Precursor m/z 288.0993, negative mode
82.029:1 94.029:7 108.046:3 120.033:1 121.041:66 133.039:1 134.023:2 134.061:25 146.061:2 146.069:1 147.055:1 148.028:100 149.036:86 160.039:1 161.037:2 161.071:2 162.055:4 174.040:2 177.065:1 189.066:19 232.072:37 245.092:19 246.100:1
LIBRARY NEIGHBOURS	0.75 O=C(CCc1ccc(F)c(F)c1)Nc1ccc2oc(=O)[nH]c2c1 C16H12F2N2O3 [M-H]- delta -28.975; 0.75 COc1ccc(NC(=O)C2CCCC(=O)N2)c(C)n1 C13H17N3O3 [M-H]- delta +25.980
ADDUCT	[M-H]-
FORMULA	C14H15N3O4
FRAGMENTS	232.072 C11H10N3O3-, 149.036 C7H5N2O2-, 148.028 C7H4N2O2-, 134.061 C8H8NO-, 121.041 C6H5N2O-
GROUPS	amide; lactam; benzene ring
SMILES	C1(=O)CCC(C(=O)Nc2ccc3c(c2)NC(=O)C(C)O3)N1
INSTRUMENT	Bruker timsTOF Pro 2
COLLISION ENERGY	40 eV
CCS	171.0
